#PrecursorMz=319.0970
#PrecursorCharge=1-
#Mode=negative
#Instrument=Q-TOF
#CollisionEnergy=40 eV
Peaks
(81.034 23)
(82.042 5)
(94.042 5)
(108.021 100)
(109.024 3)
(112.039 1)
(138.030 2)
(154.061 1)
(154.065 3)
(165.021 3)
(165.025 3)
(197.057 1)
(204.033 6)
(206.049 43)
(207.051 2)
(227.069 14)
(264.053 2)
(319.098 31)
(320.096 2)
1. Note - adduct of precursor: [M-H]-
2. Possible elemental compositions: C7H19Cl2FN8O (0.0 ppm), C15H17ClN4O2 (+0.9 ppm), C14H22Cl2N2O2 (-4.9 ppm); 72 CHNOPSFCl formulas within 10 ppm
3. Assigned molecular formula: C15H17ClN4O2
4. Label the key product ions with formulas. 206.049 C10H9ClN3-, 108.021 C4H2N3O-, 81.034 C5H5O-
5. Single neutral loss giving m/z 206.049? C5H7NO2
6. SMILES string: O=C(Nc1ccnn1Cc1ccc(Cl)cc1)C1CNCCO1
